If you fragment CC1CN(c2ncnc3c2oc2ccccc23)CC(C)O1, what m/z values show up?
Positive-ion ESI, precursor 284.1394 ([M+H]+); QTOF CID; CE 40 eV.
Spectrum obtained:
high [> 30 %]: [171.0560 [C10H7N2O+] 199.0871 226.0984 [C13H12N3O+] 284.1399 [C16H18N3O2+]]
mid [5–30 %]: [184.0643 186.0675 [C10H8N3O+] 198.0685 [C11H8N3O+]]
